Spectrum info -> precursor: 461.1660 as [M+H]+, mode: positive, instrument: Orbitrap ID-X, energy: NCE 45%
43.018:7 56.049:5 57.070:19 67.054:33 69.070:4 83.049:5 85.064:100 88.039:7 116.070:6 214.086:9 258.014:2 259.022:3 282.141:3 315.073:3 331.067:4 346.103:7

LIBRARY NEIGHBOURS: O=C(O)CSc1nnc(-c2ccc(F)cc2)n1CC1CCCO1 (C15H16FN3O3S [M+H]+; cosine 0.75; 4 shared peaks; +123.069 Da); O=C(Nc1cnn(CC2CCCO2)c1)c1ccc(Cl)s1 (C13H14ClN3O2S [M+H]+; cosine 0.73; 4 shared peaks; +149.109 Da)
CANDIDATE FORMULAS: C21H23F2N6O2P (-0.2 ppm), C19H26F2N4O5S (-1.0 ppm), C11H28ClF3N8O4S (-1.7 ppm); 140 CHNOPSFCl formulas within 5 ppm
FORMULA: C19H26F2N4O5S
FRAGMENTS: 85.064 C5H9O+; 67.054 C5H7+; 57.070 C4H9+
SMILES: CCOC(=O)N1CCN(c2nc(F)c3c(c2F)S(=O)(=O)CCN3CC2CCCO2)CC1
